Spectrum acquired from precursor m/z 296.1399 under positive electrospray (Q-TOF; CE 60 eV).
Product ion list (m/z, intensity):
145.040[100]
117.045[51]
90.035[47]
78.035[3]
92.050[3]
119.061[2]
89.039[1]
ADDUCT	[M+H]+
FORMULA	C17H17N3O2
NAME	N-(3-methoxy-2,4-dimethylphenyl)pyrazolo[1,5-a]pyridine-3-carboxamide
SMILES	COc1c(C)ccc(NC(=O)c2cnn3ccccc23)c1C
